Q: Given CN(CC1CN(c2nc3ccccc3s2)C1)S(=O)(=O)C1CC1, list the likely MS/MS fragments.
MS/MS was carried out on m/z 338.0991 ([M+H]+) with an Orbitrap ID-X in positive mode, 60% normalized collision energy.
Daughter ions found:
strong (above 30% of base peak): 163.0325 [C8H7N2S+]; 189.0483 [C10H9N2S+]
medium (5-30%): 41.0386 [C3H5+]; 136.0215 [C7H6NS+]; 162.0372 [C9H8NS+]; 174.0375 [C10H8NS+]; 175.0325 [C9H7N2S+]; 190.0560 [C10H10N2S+]
weak (below 5%): 44.0495 [C2H6N+]; 70.0650 [C4H8N+]; 148.0427 [C5H10NO2S+]; 203.0641 [C11H11N2S+]
